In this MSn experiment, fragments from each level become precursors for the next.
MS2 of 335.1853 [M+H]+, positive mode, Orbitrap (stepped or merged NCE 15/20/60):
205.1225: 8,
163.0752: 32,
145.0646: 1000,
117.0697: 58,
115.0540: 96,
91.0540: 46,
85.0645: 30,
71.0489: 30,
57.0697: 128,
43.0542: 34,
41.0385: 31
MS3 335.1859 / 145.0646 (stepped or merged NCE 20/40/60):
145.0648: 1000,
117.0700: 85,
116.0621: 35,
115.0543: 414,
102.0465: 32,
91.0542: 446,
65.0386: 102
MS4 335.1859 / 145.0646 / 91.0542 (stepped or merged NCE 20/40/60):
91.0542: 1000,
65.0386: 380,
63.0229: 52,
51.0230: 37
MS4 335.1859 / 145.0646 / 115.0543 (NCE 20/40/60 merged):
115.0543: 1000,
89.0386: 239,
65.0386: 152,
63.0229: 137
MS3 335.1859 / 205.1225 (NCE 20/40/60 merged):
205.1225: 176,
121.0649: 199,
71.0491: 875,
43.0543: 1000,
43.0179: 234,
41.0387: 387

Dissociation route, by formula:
C19H27O5+, minus C9H18O4 gives C10H9O+, minus C3H2O gives C7H7+
C19H27O5+, minus C9H18O4 gives C10H9O+, minus CH2O gives C9H7+
C19H27O5+, minus C6H10O3 gives C13H17O2+
formula	C19H26O5
class	Benzenoids / Phenol esters
smiles	CCC(C)C(=O)Oc1cc(C)ccc1C1(COC(=O)C(C)C)CO1
